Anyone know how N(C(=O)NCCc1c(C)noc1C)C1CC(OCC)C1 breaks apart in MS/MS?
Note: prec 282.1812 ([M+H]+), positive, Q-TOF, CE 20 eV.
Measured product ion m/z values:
70.0655:177[C4H8N+] 71.0494:80[C4H7O+] 99.0808:454[C6H11O+] 116.1075:999[C6H14NO+] 124.0761:290[C7H10NO+] 141.1027:350[C7H13N2O+] 167.0825:107[C8H11N2O2+] 282.1820:152[C14H24N3O3+]
